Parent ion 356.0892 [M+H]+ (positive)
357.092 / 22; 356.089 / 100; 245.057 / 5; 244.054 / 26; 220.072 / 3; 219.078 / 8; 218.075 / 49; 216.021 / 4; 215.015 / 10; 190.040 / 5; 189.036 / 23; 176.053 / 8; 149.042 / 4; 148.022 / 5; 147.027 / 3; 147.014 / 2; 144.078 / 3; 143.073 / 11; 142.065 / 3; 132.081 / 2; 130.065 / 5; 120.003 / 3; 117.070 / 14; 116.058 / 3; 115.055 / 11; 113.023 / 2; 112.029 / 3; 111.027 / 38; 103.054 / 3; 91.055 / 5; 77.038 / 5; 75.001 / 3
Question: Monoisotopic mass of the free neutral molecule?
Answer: 355.0813
Question: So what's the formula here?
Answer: C18H17N3OS2
Question: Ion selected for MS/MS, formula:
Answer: C18H18N3OS2+
Question: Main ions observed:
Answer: 244.054 C12H10N3OS+, 218.075 C11H12N3S+, 111.027 C6H7S+
Question: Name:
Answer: N-[5-(1-phenylcyclopropyl)-1,3,4-thiadiazol-2-yl]-2-(thiophen-2-yl)propanamide
Question: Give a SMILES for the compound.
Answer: CC(C(=O)Nc1nnc(C2(c3ccccc3)CC2)s1)c1cccs1
Question: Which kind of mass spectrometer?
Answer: Bruker timsTOF Pro 2
Question: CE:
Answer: 20/40/60 eV combined
Question: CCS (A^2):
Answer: 185.8
